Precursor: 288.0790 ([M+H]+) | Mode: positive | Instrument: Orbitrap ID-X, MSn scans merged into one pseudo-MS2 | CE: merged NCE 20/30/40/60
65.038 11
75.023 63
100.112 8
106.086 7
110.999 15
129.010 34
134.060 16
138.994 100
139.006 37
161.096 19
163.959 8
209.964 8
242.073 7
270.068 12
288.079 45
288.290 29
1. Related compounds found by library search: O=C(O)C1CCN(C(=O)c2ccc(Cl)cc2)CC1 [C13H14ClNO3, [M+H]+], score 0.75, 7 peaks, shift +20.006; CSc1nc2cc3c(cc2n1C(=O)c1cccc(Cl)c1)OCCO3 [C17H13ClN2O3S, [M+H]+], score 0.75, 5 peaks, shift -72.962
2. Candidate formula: C16H14ClNO2
3. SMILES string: CC(=CC(=O)c1ccc(Cl)cc1)Nc1cccc(O)c1
4. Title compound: SMER18
